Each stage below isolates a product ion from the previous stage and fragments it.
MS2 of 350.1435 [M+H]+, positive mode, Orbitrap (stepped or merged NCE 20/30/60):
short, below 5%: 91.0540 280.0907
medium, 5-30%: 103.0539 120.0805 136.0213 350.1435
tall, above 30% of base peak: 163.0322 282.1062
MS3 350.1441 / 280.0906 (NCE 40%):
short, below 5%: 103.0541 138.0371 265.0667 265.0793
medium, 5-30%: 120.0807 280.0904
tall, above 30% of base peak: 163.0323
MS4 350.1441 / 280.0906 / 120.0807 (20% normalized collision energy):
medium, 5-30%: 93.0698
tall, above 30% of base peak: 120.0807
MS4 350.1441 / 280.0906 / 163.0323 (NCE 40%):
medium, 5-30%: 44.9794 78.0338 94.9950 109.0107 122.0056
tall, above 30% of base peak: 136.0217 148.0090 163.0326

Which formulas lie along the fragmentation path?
C19H20N5S+, minus C3H6N2 gives C16H14N3S+, minus C8H4N2S gives C8H10N+
C19H20N5S+, minus C3H6N2 gives C16H14N3S+, minus C8H7N gives C8H7N2S+
Neutral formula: C19H19N5S
Best-matching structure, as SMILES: Cc1nc(NCc2ccccc2Cn2ccnc2)c2c(C)csc2n1
